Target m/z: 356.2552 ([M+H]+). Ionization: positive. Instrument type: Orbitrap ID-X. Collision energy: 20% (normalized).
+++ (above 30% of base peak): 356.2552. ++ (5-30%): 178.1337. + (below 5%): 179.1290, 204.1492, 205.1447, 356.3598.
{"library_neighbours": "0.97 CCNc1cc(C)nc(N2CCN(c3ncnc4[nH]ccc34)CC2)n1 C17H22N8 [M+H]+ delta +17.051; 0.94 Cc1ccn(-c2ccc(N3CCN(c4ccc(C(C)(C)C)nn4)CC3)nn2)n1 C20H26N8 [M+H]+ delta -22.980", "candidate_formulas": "C15H34FN3O5 (-0.9 ppm), C19H29N7 (-1.5 ppm), C18H33N3O4 (+2.3 ppm), C16H35F2N3OS (+2.9 ppm), C13H34ClN7O2 (+4.7 ppm); 8 CHNOPSFCl formulas within 5 ppm", "formula": "C19H29N7", "smiles": "CCNc1cc(C)nc(N2CCN(c3ccc(C(C)(C)C)nn3)CC2)n1", "name": "2-[4-(6-tert-butylpyridazin-3-yl)piperazin-1-yl]-N-ethyl-6-methylpyrimidin-4-amine"}
